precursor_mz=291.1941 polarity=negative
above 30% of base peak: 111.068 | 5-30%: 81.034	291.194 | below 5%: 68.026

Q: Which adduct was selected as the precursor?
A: [M-H]-
Q: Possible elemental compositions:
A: C14H24N6O (+0.7 ppm), C13H28N2O5 (+5.3 ppm), C16H30F2S (-7.7 ppm), C14H29FN2OS (+10.0 ppm); 12 CHNOPSFCl formulas within 10 ppm
Q: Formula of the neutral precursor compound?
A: C14H24N6O
Q: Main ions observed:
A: 111.068 C4H7N4-, 81.034 C5H5O-
Q: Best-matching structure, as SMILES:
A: C1CC(NC(=O)N(C)Cc2nnc[nH]2)CCN1CC(=C)C
Q: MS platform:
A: Bruker timsTOF Pro 2
Q: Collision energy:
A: 20/40/60 eV combined
Q: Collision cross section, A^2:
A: 173.7
